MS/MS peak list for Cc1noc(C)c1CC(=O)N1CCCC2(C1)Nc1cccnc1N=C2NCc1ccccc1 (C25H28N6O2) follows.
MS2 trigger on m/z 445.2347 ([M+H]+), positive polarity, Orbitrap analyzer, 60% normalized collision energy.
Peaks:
91.0539|100 110.0598|7 133.0632|11 146.0712|13 172.0871|9 173.0820|6 174.1027|35 185.0711|10 191.1297|4 201.1136|6 233.1515|4 328.1785|5
